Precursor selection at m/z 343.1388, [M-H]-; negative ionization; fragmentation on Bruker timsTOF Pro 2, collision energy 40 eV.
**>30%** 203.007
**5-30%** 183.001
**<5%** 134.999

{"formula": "C15H19F3N4O2", "fragments": "203.007 C7H2F3N2O2-; 183.001 C7HF2N2O2-", "groups": "tertiary amine; urea; pyridine; piperidine; trifluoromethyl", "smiles": "CN1CCC2(CC1)CCN2C(=O)Nc1cc(C(F)(F)F)c[nH]c1=O"}
